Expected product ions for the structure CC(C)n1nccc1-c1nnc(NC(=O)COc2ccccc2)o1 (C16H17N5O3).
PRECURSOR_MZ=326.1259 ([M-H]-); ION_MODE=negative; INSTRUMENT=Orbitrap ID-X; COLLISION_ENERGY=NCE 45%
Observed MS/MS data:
s (over 30%):
175.050 117.045
m (5 to 30%):
93.034 [C6H5O-] 149.082 [C7H9N4-] 67.029 [C3H3N2-] 107.036 [C4H3N4-]
w (up to 5%):
177.077 [C8H9N4O-] 41.998 [CNO-]
